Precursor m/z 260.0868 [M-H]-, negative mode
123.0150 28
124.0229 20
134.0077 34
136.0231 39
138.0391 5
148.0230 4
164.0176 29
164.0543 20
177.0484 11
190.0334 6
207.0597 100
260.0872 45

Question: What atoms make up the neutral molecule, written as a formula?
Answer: C13H15N3OS
Question: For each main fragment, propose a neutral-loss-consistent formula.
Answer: 207.0597 C10H11N2OS-, 136.0231 C7H6NS-, 134.0077 C7H4NS-
Question: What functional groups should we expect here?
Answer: amide; aniline nitrogen; nitrile; thioether; benzene ring
Question: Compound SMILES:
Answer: N#CCCNC(=O)CN1CCSc2ccccc21
Question: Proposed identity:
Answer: N-(2-cyanoethyl)-2-(3,4-dihydro-2H-1,4-benzothiazin-4-yl)acetamide
Question: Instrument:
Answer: Bruker timsTOF Pro 2
Question: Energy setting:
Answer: 20/40/60 eV combined
Question: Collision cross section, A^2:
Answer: 156.8
